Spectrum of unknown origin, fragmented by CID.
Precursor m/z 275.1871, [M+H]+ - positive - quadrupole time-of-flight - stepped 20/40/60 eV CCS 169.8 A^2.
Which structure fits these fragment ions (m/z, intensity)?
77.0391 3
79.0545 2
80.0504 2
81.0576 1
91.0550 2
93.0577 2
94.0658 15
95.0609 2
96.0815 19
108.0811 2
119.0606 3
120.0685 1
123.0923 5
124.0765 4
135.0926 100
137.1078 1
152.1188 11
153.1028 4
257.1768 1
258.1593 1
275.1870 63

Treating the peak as [M+H]+ leaves a neutral of 275.1871 - 1.0073 = 274.1798 Da.
8 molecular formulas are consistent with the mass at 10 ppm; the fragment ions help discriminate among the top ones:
C15H22N4O +1.7 ppm, 100%
C12H23FN4O2 -2.5 ppm, 40%
C8H19FN10 +7.3 ppm, 93%
Second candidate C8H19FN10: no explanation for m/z 124.0765. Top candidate C15H22N4O: C7H10NO+.
The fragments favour C15H22N4O (+1.7 ppm; RDBE 7).
So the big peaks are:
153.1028 C8H13N2O+, loss of C7H10N2
152.1188 C8H14N3+, loss of C7H9NO
135.0926 C8H11N2+, loss of C7H12N2O
124.0765 C7H10NO+, loss of C8H13N3
123.0923 C7H11N2+, loss of C8H12N2O
96.0815 C6H10N+, loss of C9H13N3O
94.0658 C6H8N+, loss of C9H15N3O
77.0391 C6H5+, loss of C9H18N4O
The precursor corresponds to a C15H22N4O species with structure Cn1nc(C2CC2)cc1CNC(=O)C12CCC1CNC2.
